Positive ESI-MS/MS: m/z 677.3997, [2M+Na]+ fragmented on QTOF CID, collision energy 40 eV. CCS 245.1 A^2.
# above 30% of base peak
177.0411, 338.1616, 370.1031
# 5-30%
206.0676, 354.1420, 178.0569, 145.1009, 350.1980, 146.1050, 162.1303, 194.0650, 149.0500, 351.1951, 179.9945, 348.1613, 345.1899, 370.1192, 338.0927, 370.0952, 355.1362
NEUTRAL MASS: 327.2059
FORMULA: C18H25N5O
SMILES: N#Cc1ccc(N2CCC(NC(=O)N3CCCCCC3)CC2)nc1
